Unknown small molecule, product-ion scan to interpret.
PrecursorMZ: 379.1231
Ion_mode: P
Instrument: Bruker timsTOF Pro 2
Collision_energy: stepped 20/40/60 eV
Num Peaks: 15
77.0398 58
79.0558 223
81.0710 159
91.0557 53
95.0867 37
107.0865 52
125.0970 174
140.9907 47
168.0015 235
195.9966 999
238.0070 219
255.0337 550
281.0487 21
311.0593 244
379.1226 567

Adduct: [M+H]+
Formula: C19H20ClFN2O3
Rdbe: 10
Groups: amide, benzene ring, aryl fluoride, aryl chloride
Smiles: Cc1onc(-c2c(F)cccc2Cl)c1C(=O)NC1CCOC2(CCC2)C1
